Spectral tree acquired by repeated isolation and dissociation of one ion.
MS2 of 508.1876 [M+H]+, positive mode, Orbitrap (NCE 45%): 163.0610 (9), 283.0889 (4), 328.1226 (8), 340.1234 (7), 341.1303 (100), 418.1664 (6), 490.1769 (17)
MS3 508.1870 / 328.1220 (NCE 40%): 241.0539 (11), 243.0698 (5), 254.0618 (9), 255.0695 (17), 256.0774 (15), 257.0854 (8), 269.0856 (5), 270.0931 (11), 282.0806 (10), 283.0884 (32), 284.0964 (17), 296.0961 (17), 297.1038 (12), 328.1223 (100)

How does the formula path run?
C23H26N9O3S+, minus C7H8N4O2 gives C16H18N5OS+
Empirical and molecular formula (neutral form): C23H25N9O3S. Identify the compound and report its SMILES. CNc1ccc(-c2nc(N3CCOCC3)c3sc(CN(C)c4ncc(C(=O)NO)cn4)cc3n2)cn1.
